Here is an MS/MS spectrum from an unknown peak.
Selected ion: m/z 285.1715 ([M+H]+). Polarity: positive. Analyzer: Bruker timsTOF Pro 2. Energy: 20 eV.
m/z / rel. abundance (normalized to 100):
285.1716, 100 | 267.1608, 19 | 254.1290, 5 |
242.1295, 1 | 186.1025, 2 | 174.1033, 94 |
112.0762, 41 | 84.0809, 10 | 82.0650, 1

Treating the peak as [M+H]+ leaves a neutral of 285.1715 - 1.0073 = 284.1642 Da.
Formula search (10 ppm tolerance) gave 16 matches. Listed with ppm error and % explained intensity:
C16H20N4O +1.8 ppm, 100%
C14H25N2O2P -4.0 ppm, 100%
C15H25ClN2O -4.6 ppm, 100%
C9H17FN10 +7.2 ppm, 89%
Tied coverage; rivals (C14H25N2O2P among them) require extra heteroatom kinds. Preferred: C16H20N4O, +1.8 ppm, RDBE 9.
Working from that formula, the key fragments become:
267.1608 C16H19N4+, loss of water (H2O)
254.1290 C15H16N3O+, loss of methylamine (CH5N)
174.1033 C10H12N3+, loss of C6H9NO
112.0762 C6H10NO+, loss of C10H11N3
84.0809 C5H10N+, loss of C11H11N3O
We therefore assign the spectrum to n1(-c2ccccc2)nc(NC(=O)C2CCN(C)C2)cc1C, a compound of formula C16H20N4O.
